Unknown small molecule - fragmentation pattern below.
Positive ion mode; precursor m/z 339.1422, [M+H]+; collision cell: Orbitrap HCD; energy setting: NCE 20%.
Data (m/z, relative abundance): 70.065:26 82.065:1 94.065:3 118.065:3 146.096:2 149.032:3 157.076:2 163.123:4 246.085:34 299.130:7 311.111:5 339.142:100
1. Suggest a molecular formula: C16H17F3N4O
2. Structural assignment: O=C(Cn1ccc(C(F)(F)F)n1)N1CCC(Nc2ccccc2)C1
